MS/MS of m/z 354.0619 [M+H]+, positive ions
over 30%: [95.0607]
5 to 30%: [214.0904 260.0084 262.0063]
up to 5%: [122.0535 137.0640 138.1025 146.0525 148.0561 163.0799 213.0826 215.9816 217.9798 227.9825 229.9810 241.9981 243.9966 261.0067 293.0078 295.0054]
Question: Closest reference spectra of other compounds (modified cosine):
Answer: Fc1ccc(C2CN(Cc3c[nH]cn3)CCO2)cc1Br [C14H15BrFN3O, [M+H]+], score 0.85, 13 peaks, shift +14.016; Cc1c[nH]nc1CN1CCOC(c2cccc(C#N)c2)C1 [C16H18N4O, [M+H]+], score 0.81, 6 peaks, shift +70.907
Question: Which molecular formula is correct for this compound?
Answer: C15H17BrFN3O
Question: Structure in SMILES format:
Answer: Cc1cc(CN2CCOC(c3ccc(F)c(Br)c3)C2)n[nH]1
Question: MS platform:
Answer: Bruker timsTOF Pro 2
Question: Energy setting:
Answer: 40 eV
Question: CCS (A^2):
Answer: 169.9
